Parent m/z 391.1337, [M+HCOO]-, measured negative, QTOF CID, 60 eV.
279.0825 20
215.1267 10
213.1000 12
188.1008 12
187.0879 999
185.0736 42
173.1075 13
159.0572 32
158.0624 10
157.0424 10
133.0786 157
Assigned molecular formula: C18H22N2O3S. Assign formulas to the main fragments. 187.0879 C11H11N2O-; 185.0736 C11H9N2O-; 159.0572 C9H7N2O-; 133.0786 C8H9N2-. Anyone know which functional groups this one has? amide; aniline nitrogen; sulfonamide; benzene ring. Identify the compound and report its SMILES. Cc1ccc(NC(=O)C2CC3C=CC2C3)cc1N1CCCS1(=O)=O. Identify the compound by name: N-[3-(1,1-dioxo-1lambda6,2-thiazolidin-2-yl)-4-methylphenyl]bicyclo[2.2.1]hept-5-ene-2-carboxamide.
